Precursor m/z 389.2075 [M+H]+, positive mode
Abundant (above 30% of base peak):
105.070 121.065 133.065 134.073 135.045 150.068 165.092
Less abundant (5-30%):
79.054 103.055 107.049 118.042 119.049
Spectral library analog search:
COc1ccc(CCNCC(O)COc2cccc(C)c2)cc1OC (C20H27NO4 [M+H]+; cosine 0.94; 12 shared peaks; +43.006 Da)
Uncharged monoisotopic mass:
388.1998
Top-ranked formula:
C21H28N2O5
Label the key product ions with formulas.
165.092 C10H13O2+, 150.068 C9H10O2+, 134.073 C9H10O+
Identify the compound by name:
1,3-bis[1-(3,4-dimethoxyphenyl)ethyl]urea
Assigned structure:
COc1ccc(C(C)NC(=O)NC(C)c2ccc(OC)c(OC)c2)cc1OC
Which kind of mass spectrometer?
Bruker timsTOF Pro 2
Energy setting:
60 eV
Collision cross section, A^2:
193.4
